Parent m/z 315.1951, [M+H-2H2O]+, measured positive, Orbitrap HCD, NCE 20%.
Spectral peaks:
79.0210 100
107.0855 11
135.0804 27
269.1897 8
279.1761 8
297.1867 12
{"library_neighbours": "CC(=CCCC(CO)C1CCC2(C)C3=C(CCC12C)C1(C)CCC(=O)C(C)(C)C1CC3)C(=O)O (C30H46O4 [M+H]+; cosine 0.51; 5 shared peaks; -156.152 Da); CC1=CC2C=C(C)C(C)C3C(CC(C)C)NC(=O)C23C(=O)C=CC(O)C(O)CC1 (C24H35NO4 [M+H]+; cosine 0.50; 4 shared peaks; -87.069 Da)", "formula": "C20H30O5", "fragments": "269.1897 C19H25O+, 135.0804 C9H11O+, 107.0855 C8H11+", "np_class": "Terpenoids; Diterpenoids; Kaurane and Phyllocladane diterpenoids", "groups": "ketone, alcohol", "smiles": "CC1(C)CCC(O)C2(CO)C1CC(O)C13C(=O)C(=C)C(CCC21)C3O", "name": "kamebakaurin", "main_family": "Lamiaceae"}
